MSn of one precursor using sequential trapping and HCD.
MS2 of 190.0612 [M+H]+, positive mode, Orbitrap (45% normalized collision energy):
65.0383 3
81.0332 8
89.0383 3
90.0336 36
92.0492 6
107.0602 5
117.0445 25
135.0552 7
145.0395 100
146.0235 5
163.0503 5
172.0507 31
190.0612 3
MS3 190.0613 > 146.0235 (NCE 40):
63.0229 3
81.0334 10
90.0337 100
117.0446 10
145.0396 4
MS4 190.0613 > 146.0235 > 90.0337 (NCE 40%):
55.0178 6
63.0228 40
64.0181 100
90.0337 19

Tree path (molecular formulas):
C9H8N3O2+ -(CH4N2)-> C8H4NO2+ -(C2O2)-> C6H4N+
Question: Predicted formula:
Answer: C9H7N3O2
Question: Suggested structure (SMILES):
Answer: O=C(O)c1ccccc1-n1cncn1
